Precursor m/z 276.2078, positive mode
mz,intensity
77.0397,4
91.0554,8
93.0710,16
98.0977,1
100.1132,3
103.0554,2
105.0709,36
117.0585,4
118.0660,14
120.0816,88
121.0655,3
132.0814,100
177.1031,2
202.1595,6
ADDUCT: [M+H]+
FORMULA: C16H25N3O
SMILES: CC1CCCN(Cc2ccccc2CNC(=O)CN)C1
INSTRUMENT: Bruker timsTOF Pro 2
COLLISION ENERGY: 40 eV
CCS: 164.9
